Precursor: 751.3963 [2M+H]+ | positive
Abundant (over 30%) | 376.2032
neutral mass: 375.1947
formula: C23H25N3O2
instrument: Bruker timsTOF Pro 2
collision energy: 20 eV
ccs: 289.4
